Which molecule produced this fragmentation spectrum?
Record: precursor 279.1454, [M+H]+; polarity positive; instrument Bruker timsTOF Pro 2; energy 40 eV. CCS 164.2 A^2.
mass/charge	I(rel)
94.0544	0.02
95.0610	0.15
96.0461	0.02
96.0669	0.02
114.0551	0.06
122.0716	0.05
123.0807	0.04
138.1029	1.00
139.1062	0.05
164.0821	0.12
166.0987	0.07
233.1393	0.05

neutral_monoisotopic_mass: 278.1379. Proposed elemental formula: C13H18N4O3. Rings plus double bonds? 7. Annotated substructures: carboxylic acid; amide; secondary amine; pyridine; pyrrolidine. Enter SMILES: CN(C)c1cncc(NC(=O)C2CCC(C(=O)O)N2)c1.
